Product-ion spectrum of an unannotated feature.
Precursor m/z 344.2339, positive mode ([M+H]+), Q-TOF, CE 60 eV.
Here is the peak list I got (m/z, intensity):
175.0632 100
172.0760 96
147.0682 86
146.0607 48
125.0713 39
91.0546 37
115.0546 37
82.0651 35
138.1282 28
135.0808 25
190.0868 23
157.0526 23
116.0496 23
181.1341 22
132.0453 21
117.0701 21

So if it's [M+H]+, the molecule itself is 344.2339 - 1.0073 = 343.2266 Da.
Mass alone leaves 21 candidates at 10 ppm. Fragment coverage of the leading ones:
C13H29N9S -0.1 ppm, 37%
C20H29N3O2 +1.9 ppm, 100%
C15H30ClN7 +4.4 ppm, 79%
C13H26FN9O +6.4 ppm, 47%
Fragment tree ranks C20H29N3O2 first (+1.9 ppm, RDBE 8).
Top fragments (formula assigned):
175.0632 C10H9NO2+, loss of C10H21N2
172.0760 C11H10NO+, loss of C9H20N2O
147.0682 C9H9NO+, loss of C11H21N2O
146.0607 C9H8NO+, loss of C11H22N2O
125.0713 C6H9N2O+, loss of C14H21NO
Fragment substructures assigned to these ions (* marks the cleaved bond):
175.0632 *Oc1ccc2c(c1)CN(C(*)=O)CC2
147.0682 *Oc1ccc2c(c1)CN(*)CC2
146.0607 *Oc1ccc2c(c1)CN(*)CC2
125.0713 *C(=O)NC1CCN(*)CC1
Identified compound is 7-methoxy-N-[1-(2-methylprop-2-en-1-yl)piperidin-4-yl]-1,2,3,4-tetrahydroisoquinoline-2-carboxamide; C20H29N3O2; C=C(C)CN1CCC(NC(=O)N2CCc3ccc(OC)cc3C2)CC1
